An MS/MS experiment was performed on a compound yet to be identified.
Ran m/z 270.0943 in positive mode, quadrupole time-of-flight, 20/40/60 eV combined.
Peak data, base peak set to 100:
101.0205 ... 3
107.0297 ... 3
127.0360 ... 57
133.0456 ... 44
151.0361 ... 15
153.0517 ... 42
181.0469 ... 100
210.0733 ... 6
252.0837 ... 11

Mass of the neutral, [M+H]+ basis: 270.0943 - 1.0073 = 269.0870 Da
Mass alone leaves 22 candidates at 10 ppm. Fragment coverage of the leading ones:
C8H11N7O4 -0.8 ppm, 99%
C8H19N3O3S2 +0.9 ppm, 84%
C13H13F2NO3 +2.5 ppm, 100%
C7H14F2N5O2P +6.3 ppm, 99%
C11H10F3N5 -6.7 ppm, 96%
For C13H13F2NO3, m/z 107.0297 corresponds to C7H4F+; C8H11N7O4 offers no such fragment.
Fragment-based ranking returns C13H13F2NO3; error = +2.5 ppm, RDBE = 7.
Candidate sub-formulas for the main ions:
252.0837 C13H12F2NO2+, loss of water (H2O)
210.0733 C11H10F2NO+, loss of acetic acid (C2H4O2)
181.0469 C10H7F2O+, loss of C3H7NO2
153.0517 C9H7F2+, loss of C4H7NO3
151.0361 C9H5F2+, loss of C4H9NO3
127.0360 C7H5F2+, loss of C6H9NO3
Structure: O=C(O)CCNC(=O)C1CC1c1cc(F)ccc1F (C13H13F2NO3).
